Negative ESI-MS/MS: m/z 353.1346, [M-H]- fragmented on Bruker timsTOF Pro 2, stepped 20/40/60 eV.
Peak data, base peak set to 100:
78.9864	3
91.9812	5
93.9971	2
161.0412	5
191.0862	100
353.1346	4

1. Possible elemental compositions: C17H23FN2O3S (+1.5 ppm), C15H25F3N2S2 (+2.1 ppm), C12H24ClFN6OS (+3.9 ppm); 77 CHNOPSFCl formulas within 10 ppm
2. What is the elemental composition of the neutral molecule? C17H23FN2O3S
3. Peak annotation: 191.0862 C7H15N2O2S-, 161.0412 C10H6FO-, 91.9812 CH2NO2S-, 78.9864 CH3O2S-
4. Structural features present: amide, sulfonamide, benzene ring, piperidine, aryl fluoride
5. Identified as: N-({1-[4-(4-fluorophenyl)but-3-enoyl]piperidin-2-yl}methyl)methanesulfonamide
6. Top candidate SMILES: CS(=O)(=O)NCC1CCCCN1C(=O)CC=Cc1ccc(F)cc1
